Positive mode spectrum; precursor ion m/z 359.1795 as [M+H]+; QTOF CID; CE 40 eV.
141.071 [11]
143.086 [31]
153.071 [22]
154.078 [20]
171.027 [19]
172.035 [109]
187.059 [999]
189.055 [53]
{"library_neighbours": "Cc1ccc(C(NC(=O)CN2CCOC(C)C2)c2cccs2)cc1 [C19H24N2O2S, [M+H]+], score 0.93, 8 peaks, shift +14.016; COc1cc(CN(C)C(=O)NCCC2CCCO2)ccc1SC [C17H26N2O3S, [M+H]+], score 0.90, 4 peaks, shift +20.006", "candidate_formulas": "C15H29F3N2S2 (-0.6 ppm), C17H27FN2O3S (-1.2 ppm), C20H26N2O2S (+2.0 ppm), C11H23N10O2P (-5.8 ppm); 68 CHNOPSFCl formulas within 10 ppm", "formula": "C20H26N2O2S", "smiles": "Cc1ccc(C(NC(=O)CN2CCOCC2(C)C)c2cccs2)cc1", "name": "2-(3,3-dimethylmorpholin-4-yl)-N-[(4-methylphenyl)(thiophen-2-yl)methyl]acetamide"}
